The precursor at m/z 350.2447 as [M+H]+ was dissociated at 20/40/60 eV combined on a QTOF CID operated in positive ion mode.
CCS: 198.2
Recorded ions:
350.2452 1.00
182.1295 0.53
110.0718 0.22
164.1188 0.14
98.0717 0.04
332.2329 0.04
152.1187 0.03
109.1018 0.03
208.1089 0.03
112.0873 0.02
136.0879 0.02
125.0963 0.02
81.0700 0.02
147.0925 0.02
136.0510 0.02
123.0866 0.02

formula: C19H31N3O3
smiles: CC(C)C1CC(CC(=O)Nc2cc(C3CCCOC3)nn2C)CCO1
name: N-[1-methyl-3-(oxan-3-yl)-1H-pyrazol-5-yl]-2-[2-(propan-2-yl)oxan-4-yl]acetamide
